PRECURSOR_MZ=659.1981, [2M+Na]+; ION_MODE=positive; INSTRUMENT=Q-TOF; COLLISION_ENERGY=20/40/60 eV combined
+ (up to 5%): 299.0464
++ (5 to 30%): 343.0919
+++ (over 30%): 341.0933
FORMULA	C16H18N2O3S
PRECURSOR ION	C32H36N4NaO6S2+
FRAGMENTS	341.0933 C16H18N2NaO3S+
GROUPS	ester, amide, benzene ring, thiazole
NAME	propan-2-yl 4-[2-(2-methyl-1,3-thiazol-4-yl)acetamido]benzoate
SMILES	Cc1nc(CC(=O)Nc2ccc(C(=O)OC(C)C)cc2)cs1
